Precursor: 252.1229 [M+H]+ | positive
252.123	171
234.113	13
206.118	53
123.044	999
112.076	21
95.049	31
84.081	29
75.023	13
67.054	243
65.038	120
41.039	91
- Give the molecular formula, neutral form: C13H17NO4
- Identify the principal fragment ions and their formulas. 206.118 C12H16NO2+, 123.044 C7H7O2+, 67.054 C5H7+, 65.038 C5H5+, 41.039 C3H5+
- So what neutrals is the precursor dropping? CH2O2 (formic acid (or H2O + CO)) to 206.118
- Substructures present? carboxylic acid, amide, pyrrolidine, furan
- Top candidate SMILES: Cc1cc(C)c(C(=O)N2CCC(C)(C(=O)O)C2)o1
- Proper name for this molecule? 1-(3,5-dimethylfuran-2-carbonyl)-3-methylpyrrolidine-3-carboxylic acid
- Instrument: Orbitrap ID-X, MSn scans merged into one pseudo-MS2
- CE: merged NCE 20/30/40/60
